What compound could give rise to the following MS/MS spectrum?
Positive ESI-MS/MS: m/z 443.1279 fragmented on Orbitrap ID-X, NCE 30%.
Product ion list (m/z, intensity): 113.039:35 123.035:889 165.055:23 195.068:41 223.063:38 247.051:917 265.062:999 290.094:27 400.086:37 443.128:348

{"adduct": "[M+H]+", "formula": "C22H20ClFN4O3", "rdbe": "14", "smiles": "COc1cc(=O)n(-c2ccc(F)cc2)nc1C(=O)N1CCN(c2cccc(Cl)c2)CC1"}
